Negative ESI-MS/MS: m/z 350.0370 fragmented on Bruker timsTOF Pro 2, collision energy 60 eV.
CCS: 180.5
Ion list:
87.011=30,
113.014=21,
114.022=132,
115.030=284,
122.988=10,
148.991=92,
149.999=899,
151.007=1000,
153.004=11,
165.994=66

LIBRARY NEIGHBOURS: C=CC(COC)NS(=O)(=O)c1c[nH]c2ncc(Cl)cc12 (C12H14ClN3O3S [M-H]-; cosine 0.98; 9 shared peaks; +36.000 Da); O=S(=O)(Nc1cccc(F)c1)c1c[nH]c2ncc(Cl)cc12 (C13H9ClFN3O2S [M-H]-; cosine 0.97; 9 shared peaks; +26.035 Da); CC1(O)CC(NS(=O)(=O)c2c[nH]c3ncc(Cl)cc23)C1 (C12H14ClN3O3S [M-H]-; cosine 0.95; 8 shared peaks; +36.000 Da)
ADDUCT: [M-H]-
FORMULA: C15H14ClN3O3S
PRECURSOR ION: C15H13ClN3O3S-
RDBE: 10
SMILES: COCc1cccc(NS(=O)(=O)c2c[nH]c3ncc(Cl)cc23)c1
